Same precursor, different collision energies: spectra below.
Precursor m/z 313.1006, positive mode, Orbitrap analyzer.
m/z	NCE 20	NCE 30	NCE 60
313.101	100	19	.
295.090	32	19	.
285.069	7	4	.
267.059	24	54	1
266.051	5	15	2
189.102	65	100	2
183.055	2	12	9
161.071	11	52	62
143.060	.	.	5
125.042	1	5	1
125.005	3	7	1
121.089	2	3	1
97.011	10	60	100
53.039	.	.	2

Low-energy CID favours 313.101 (C17H17N2O2S+), whereas high-energy CID favours 97.011 (C5H5S+).
Adduct	[M+H]+
Fragments	295.090 C17H15N2OS+, 267.059 C15H11N2OS+, 266.051 C15H10N2OS+, 189.102 C11H13N2O+, 183.055 C11H7N2O+, 161.071 C9H9N2O+, 97.011 C5H5S+
Formula	C17H16N2O2S
Smiles	s1cccc1CC(=O)Nc1cccc2ccc(OCC)nc12
Name	N-(2-ethoxyquinolin-8-yl)-2-(thiophen-2-yl)acetamide
